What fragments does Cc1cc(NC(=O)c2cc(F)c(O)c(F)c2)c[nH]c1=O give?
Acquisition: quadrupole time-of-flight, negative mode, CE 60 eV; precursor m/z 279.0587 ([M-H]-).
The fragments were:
peak	m/z	norm. int.	annotation
1	129.0156	100.0	C6H3F2O-
2	89.0037	50.1	C6HO-
3	128.0075	29.9	C6H2F2O-
4	109.0097	19.2	C6H2FO-
5	100.0129	9.5	C5H2F2-
6	80.0069	8.5	C5HF-
7	127.0003	5.5	C6HF2O-
8	108.0020	5.0	C6HFO-
9	154.0101	2.8
10	78.9986	2.7	C5F-
Ion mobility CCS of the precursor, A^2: 164.2
